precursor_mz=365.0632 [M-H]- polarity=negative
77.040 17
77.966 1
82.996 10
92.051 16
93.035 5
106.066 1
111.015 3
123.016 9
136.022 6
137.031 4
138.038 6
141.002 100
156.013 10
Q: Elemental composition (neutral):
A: C16H18N2O4S2
Q: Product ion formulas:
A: 156.013 C6H6NO2S-, 141.002 C6H5O2S-, 138.038 C7H8NS-, 137.031 C7H7NS-, 136.022 C7H6NS-, 123.016 C6H5NS-, 82.996 C4H3S-, 77.040 C6H5-
Q: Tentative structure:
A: c1(C(=O)O)sccc1CN1CCN(S(=O)(=O)c2ccccc2)CC1
Q: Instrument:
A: Bruker timsTOF Pro 2
Q: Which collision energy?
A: 60 eV
Q: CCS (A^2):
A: 254.4
